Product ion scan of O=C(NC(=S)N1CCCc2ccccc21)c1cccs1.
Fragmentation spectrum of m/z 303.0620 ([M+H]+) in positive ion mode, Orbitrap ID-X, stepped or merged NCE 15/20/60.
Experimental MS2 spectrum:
strong (>30%): 110.9896 [C5H3OS+] 134.0961 [C9H12N+] 143.0726 148.0212 [C8H6NS+] 176.0527 [C10H10NS+]
medium (5-30%): 106.0648 [C7H8N+] 142.0648 225.0100 303.0620 [C15H15N2OS2+]
weak (<5%): 79.0208
